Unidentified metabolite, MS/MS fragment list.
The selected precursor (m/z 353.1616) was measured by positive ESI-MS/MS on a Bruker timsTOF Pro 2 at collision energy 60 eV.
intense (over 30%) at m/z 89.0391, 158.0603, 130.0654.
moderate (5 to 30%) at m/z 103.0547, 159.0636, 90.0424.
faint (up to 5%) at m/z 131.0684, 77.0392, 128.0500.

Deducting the [M+H]+ adduct from the precursor gives 353.1616 - 1.0073 = 352.1543 Da.
The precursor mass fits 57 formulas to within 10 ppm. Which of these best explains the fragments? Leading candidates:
C16H21FN4O4 -1.0 ppm, 100%
C19H20N4O3 +2.2 ppm, 100%
C17H25N2O4P -2.5 ppm, 100%
C13H21N8O2P +5.2 ppm, 100%
C12H17FN10O2 +6.6 ppm, 100%
Rather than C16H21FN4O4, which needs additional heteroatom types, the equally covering C19H20N4O3 is selected (+2.2 ppm, RDBE 12).
MS2 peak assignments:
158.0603 C10H8NO+, loss of C9H13N3O2
130.0654 C9H8N+, loss of C10H13N3O3
Which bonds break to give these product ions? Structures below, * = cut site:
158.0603 *C(=O)c1cc2ccccc2n1C
130.0654 *c1cc2ccccc2n1C
Verdict: c1cccc2cc(C(=O)N3CC4COCC4(c4nnc(C)o4)C3)n(C)c12 (formula C19H20N4O3).
